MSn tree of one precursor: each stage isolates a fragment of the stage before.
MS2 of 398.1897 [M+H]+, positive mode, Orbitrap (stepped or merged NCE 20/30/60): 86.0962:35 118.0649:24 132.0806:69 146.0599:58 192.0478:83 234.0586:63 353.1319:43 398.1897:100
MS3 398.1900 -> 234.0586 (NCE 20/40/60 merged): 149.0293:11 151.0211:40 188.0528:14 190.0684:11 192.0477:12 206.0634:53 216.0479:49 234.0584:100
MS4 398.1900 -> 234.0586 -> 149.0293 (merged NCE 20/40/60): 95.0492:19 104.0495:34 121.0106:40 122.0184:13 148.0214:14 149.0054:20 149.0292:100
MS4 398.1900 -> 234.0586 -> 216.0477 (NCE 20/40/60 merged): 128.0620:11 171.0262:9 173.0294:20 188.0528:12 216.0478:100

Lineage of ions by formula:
C22H28N3O2S+ -(C10H16N2)-> C12H12NO2S+ -(C4H5O2)-> C8H7NS+
C22H28N3O2S+ -(C10H16N2)-> C12H12NO2S+ -(H2O)-> C12H10NOS+
Q: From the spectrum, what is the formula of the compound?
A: C22H27N3O2S
Q: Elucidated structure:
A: CCNC(C)CNC(=O)c1ccccc1SCC(=O)N1CCc2ccccc21
